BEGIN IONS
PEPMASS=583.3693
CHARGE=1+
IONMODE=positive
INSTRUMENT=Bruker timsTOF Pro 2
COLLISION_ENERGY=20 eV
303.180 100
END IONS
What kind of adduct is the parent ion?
[2M+Na]+
What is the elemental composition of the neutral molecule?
C14H24N4O2
